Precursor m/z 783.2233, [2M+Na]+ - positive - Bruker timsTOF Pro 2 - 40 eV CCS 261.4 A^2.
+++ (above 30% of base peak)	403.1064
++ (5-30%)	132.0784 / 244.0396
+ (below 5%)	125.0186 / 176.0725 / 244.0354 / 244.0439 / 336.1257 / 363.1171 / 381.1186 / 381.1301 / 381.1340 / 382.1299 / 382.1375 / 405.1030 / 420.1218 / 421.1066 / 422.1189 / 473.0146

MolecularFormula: C21H17FN2O4
Suggested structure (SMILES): c1cc(-c2nc(CC(=O)N3Cc4ccccc4CC3C(=O)O)co2)ccc1F
Give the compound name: 2-{2-[2-(4-fluorophenyl)-1,3-oxazol-4-yl]acetyl}-1,2,3,4-tetrahydroisoquinoline-3-carboxylic acid
